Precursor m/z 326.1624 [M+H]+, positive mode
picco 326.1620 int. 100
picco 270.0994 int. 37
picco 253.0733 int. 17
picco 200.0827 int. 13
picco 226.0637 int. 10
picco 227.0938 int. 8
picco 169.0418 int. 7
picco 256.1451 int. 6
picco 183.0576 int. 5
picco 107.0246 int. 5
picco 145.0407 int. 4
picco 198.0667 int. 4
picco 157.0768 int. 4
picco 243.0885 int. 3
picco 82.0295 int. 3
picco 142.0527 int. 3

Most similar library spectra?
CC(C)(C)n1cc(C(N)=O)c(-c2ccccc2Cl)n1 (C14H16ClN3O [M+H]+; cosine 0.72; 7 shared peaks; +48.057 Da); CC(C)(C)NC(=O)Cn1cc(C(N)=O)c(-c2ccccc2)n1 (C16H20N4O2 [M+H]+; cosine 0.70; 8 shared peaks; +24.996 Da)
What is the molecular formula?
C17H19N5O2
Which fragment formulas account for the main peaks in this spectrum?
270.0994 C13H12N5O2+; 253.0733 C13H9N4O2+; 227.0938 C12H11N4O+
Structure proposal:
CCC(C)NC(=O)c1ccc(Nc2ncnc3onc(C)c23)cc1
Instrument:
Bruker timsTOF Pro 2
Collision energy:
stepped 20/40/60 eV
Collision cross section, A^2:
190.4
